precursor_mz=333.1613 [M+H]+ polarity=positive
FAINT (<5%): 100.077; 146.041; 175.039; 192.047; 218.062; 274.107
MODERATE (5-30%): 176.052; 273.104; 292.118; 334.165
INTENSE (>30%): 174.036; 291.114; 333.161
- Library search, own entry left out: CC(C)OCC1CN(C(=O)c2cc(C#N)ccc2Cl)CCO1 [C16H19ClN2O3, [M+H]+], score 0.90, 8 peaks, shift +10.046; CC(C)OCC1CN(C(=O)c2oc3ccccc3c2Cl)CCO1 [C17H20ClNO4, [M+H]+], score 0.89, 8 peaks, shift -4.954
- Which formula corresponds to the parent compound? C18H21FN2O3
- Label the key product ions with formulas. 291.114 C15H16FN2O3+; 273.104 C15H14FN2O2+; 174.036 C10H5FNO+
- Marker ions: 100.077 = methylene-morpholinium
- Molecular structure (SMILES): CC(C)OCC1CN(C(=O)c2cnc3ccc(F)cc3c2)CCO1
- What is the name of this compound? 6-fluoro-3-{2-[(propan-2-yloxy)methyl]morpholine-4-carbonyl}quinoline
- Instrument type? Bruker timsTOF Pro 2
- Which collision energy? 20 eV
- CCS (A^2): 179.4
